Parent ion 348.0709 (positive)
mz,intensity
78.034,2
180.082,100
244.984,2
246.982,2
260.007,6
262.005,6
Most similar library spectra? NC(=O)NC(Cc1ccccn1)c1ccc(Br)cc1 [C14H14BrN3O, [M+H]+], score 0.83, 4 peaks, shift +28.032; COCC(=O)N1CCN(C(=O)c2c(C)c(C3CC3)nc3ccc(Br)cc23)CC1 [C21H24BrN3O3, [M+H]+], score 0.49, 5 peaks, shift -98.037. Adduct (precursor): [M+H]+. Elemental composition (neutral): C16H18BrN3O. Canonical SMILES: CN(C)C(=O)NC(Cc1ccccn1)c1ccc(Br)cc1. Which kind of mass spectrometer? Bruker timsTOF Pro 2. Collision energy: 60 eV. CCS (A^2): 175.9.
